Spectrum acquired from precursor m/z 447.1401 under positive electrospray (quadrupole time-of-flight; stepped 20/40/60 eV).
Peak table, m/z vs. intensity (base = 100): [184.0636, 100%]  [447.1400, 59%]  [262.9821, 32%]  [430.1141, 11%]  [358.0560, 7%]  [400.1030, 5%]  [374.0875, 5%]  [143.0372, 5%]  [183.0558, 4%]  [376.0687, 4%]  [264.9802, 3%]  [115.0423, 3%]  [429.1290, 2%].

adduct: [M+H]+
formula: C21H27BrN4O2
smiles: Cc1cc(C(=O)N2CCCC(C3CC(N)CCO3)C2)nn1-c1ccc(Br)cc1
